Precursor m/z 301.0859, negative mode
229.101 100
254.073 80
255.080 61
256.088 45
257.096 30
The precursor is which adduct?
[M-H]-
Formula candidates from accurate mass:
C11H20ClFO6 (-0.2 ppm), C12H15F5O3 (-3.2 ppm), C10H15ClF4N4 (+3.4 ppm), C20H14O3 (-3.7 ppm), C12H21ClF2O2S (+4.3 ppm); 29 CHNOPSFCl formulas within 5 ppm
Which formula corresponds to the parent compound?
C20H14O3
Calculate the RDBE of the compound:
14
Please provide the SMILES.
O=C(O)c1ccccc1C(=O)c1ccc2c3c(cccc13)CC2
MS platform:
Orbitrap ID-X
CE:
NCE 60%
